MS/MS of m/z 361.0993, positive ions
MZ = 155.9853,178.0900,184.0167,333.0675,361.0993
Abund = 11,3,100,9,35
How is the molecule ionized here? [M+H]+
Provide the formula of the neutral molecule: C15H21ClN2O4S
Annotate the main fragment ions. 333.0675 C13H18ClN2O4S+, 184.0167 C8H7ClNO2+, 155.9853 C6H3ClNO2+
Parent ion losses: C2H4 (ethylene) to 333.0675
Output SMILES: CCOc1ncc(C(=O)N2CCC(S(=O)(=O)CC)CC2)cc1Cl
Instrument: Bruker timsTOF Pro 2
Which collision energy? 20 eV
CCS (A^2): 182.4
